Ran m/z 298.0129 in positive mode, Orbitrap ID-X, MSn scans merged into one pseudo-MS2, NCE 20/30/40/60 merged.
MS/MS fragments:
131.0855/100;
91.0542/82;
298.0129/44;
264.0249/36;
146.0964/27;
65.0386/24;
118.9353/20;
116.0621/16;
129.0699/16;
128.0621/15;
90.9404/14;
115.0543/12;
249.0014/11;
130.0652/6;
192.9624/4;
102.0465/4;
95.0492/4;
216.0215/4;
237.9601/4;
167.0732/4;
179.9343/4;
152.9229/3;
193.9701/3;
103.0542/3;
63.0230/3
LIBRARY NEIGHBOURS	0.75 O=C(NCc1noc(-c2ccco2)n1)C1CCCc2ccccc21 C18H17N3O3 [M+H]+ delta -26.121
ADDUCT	[M+H]+
CANDIDATE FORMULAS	C10H13ClFNO2S2 (-1.4 ppm), C13H12ClNOS2 (+2.5 ppm), C10H5ClFN5O3 (-2.9 ppm), C12H12NO2PS2 (+3.1 ppm), C11H9ClN3O3P (-4.7 ppm); 29 CHNOPSFCl formulas within 5 ppm
FORMULA	C13H12ClNOS2
PRECURSOR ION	C13H13ClNOS2+
FRAGMENTS	146.0964 C10H12N+, 131.0855 C10H11+, 91.0542 C7H7+
DIAGNOSTIC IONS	91.0542 = benzyl/tropylium
GROUPS	benzene ring; aryl chloride
SMILES	CC1c2ccccc2CCN1c1ssc(=O)c1Cl
